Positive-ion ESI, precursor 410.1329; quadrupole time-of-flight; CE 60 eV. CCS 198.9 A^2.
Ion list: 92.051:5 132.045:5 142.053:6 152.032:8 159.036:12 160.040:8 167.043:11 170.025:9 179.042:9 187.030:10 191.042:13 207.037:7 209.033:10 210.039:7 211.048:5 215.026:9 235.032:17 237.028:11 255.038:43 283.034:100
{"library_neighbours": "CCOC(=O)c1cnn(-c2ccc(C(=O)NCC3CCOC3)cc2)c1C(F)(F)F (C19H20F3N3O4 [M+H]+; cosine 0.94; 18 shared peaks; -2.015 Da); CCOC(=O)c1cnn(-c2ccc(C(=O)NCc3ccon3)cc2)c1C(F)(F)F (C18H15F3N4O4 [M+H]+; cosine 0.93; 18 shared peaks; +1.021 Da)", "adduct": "[M+H]+", "formula": "C19H18F3N3O4", "groups": "carboxylic acid; amide; benzene ring; pyrrolidine; pyrazole; trifluoromethyl", "smiles": "O=C(c1ccc(-n2ncc(C(=O)O)c2C(F)(F)F)cc1)N1CCC2(CCOC2)C1"}
